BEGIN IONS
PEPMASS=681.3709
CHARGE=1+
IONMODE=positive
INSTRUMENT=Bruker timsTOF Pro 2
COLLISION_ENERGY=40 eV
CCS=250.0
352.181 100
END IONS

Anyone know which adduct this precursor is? [2M+Na]+. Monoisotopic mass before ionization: 329.1903. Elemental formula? C19H24FN3O. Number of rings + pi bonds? 9.
